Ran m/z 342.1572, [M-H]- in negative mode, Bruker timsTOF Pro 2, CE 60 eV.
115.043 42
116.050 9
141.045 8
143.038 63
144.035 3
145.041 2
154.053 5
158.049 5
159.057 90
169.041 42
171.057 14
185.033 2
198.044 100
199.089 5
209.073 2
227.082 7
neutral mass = 343.1644
formula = C17H21N5O3
precursor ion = C17H20N5O3-
fragments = 227.082 C13H11N2O2-, 199.089 C12H11N2O-, 154.053 C7H8NO3-
smiles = n1nccn1-c1ccccc1C(=O)NC(CC)C(=O)N1CCOCC1
